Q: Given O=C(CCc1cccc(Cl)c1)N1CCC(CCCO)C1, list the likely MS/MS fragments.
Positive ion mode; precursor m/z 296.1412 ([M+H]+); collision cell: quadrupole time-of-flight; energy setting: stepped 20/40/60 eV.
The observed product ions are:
# abundant (above 30% of base peak)
130.1234 [C7H16NO+] 296.1419 [C16H23ClNO2+]
# less abundant (5-30%)
103.0552 [C8H7+] 112.1131 [C7H14N+] 125.0163 [C7H6Cl+] 139.0319 [C8H8Cl+]
# low abundance (below 5%)
77.0398 [C6H5+] 95.0862 [C7H11+]
